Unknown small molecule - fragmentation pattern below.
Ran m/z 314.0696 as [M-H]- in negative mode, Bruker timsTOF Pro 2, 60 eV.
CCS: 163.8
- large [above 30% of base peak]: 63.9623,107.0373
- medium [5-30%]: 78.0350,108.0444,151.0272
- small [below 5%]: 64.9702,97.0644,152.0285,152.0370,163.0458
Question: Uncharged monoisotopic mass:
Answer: 315.0777
Question: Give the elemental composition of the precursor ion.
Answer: C13H16NO6S-
Question: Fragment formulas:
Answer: 151.0272 C7H5NO3-, 107.0373 C6H5NO-, 78.0350 C5H4N-, 64.9702 HO2S-, 63.9623 O2S-
Question: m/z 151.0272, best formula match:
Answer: C7H5NO3-
Question: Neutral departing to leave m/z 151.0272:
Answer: C6H11O3S
Question: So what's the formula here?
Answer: C13H17NO6S
Question: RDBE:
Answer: 6
Question: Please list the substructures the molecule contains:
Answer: carboxylic acid, phenol, aniline nitrogen, sulfonamide, benzene ring
Question: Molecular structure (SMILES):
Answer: O=C(O)c1cccc(NS(=O)(=O)CC2CCCCO2)c1O
